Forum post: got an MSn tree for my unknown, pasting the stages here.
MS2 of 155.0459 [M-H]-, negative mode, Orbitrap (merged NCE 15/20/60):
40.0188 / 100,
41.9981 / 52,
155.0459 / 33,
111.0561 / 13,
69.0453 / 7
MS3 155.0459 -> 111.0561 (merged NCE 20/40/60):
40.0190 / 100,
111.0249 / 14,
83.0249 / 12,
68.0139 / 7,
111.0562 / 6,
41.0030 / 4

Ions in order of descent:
C6H7N2O3- -(CO2)-> C5H7N2O-
Give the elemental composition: C6H8N2O3
Output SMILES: CCn1[nH]c(C(=O)O)cc1=O
